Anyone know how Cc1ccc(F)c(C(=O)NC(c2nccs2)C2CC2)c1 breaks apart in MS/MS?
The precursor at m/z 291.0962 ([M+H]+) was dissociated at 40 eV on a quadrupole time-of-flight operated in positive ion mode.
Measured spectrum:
94.066:3 98.007:13 105.058:7[C7H7N+] 109.045:5[C7H6F+] 111.027:4 123.014:71 136.022:62 137.036:21 138.038:100[C7H8NS+]
Ion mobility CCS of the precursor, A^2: 164.7
